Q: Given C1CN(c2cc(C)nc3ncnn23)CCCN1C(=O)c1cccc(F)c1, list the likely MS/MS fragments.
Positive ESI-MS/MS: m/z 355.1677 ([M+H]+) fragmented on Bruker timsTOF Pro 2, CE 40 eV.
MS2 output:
84.0809 42 C5H10N+
95.0293 63 C6H4F+
123.0244 999 C7H4FO+
162.0783 66
188.0937 148
190.1089 78 C9H12N5+
206.0982 345 C12H13FNO+
355.1688 190 C18H20FN6O+
Ion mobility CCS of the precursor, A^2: 175.4
